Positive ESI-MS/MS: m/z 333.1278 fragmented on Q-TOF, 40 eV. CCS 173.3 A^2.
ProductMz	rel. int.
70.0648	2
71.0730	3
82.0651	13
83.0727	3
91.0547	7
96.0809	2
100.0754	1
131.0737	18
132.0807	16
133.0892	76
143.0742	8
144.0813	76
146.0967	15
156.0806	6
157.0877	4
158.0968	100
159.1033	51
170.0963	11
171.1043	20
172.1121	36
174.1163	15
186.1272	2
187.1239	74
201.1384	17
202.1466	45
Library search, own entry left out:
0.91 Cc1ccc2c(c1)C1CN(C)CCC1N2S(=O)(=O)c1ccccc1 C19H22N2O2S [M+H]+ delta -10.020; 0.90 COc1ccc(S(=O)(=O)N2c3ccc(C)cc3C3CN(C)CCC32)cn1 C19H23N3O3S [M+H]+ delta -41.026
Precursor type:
[M+H]+
Which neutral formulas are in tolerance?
C17H17F5O (+1.7 ppm), C15H14F2N6O (+2.4 ppm), C17H20N2O3S (+3.2 ppm), C17H23ClF2S (+8.5 ppm); 74 CHNOPSFCl formulas within 10 ppm
Formula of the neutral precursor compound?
C17H20N2O3S
Annotate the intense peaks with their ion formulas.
202.1466 C13H18N2+, 187.1239 C12H15N2+, 172.1121 C12H14N+, 171.1043 C12H13N+, 158.0968 C11H12N+, 144.0813 C10H10N+, 133.0892 C9H11N+, 131.0737 C9H9N+
Sum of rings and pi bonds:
9
Proposed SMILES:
C12CCN(C)CC1c1cc(C)ccc1N2S(=O)(=O)c1ccco1
What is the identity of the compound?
(4aS,9bR)-5-(furan-2-sulfonyl)-2,8-dimethyl-1H,2H,3H,4H,4aH,5H,9bH-pyrido[4,3-b]indole
